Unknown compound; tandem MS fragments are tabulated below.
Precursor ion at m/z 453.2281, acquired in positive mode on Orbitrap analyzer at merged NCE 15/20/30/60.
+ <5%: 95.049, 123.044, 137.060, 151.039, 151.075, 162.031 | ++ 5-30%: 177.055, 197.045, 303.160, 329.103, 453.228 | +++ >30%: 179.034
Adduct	[M+H]+
Neutral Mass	452.2199
Precursor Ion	C27H33O6+
Formula	C27H32O6
Np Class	Shikimates and Phenylpropanoids / Flavonoids
Groups	ketone, phenol, methoxy, benzene ring, prenyl
Name	(2S)-2'-methoxykurarinone
Smiles	C=C(C)C(CC=C(C)C)Cc1c(O)cc(OC)c2c1OC(c1ccc(O)cc1OC)CC2=O
